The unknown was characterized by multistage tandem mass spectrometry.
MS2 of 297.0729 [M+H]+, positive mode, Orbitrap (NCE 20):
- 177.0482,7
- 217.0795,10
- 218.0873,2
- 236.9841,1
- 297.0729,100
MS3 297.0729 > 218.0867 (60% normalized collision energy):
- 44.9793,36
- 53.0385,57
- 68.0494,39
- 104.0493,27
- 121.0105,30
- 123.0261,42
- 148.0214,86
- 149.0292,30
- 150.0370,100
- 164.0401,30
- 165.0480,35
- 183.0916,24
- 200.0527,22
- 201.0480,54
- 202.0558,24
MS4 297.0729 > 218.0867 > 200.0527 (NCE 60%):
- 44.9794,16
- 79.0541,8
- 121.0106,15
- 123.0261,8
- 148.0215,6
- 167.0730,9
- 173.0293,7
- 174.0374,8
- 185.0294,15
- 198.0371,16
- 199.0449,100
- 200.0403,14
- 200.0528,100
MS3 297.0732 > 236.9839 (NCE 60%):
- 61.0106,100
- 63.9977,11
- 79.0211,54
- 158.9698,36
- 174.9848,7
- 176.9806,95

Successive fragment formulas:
C13H17N2O2S2+ -(CH3O2S)-> C12H14N2S+ -(H4N)-> C12H10NS+
Formula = C13H16N2O2S2
Smiles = Cc1cccc2nc(N3CCC(S(C)(=O)=O)C3)sc12
